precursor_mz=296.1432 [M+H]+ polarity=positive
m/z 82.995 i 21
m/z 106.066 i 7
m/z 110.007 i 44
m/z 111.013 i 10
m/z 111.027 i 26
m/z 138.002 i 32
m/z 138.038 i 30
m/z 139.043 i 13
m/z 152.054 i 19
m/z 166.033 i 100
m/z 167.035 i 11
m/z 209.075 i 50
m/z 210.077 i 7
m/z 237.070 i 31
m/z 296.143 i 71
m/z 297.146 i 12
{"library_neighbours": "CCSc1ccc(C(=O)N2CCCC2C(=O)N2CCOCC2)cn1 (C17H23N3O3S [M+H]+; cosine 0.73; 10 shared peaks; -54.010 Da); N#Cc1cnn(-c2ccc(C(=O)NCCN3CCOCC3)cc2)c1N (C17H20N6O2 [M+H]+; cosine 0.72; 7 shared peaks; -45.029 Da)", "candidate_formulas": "C14H21N3O2S (+1.6 ppm), C11H22FN3O3S (-2.3 ppm), C11H19F6NO (-3.9 ppm), C11H23Cl2N5 (+9.7 ppm), C12H20F3N3S (+9.9 ppm); 24 CHNOPSFCl formulas within 10 ppm", "formula": "C14H21N3O2S", "precursor_ion": "C14H22N3O2S+", "groups": "amide; thioether; pyridine", "smiles": "CCCNC(=O)CN(C)C(=O)c1ccnc(SCC)c1", "name": "2-{1-[2-(ethylsulfanyl)pyridin-4-yl]-N-methylformamido}-N-propylacetamide", "instrument": "Bruker timsTOF Pro 2", "collision_energy": "20/40/60 eV combined", "ccs": "173.4"}
